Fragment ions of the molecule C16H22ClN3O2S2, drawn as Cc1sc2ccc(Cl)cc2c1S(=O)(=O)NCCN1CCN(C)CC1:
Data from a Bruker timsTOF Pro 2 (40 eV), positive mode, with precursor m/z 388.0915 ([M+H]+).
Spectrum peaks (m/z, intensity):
70.0660	153
84.0813	407
97.0764	69
98.0845	162
99.0925	28
101.1079	156
111.0933	53
112.0999	87
113.1085	999
125.1077	39
127.1240	705
141.1264	26
149.0393	109
180.9886	594
196.9830	859
206.0971	33
244.9497	669
287.9918	203
331.0339	83
388.0920	773
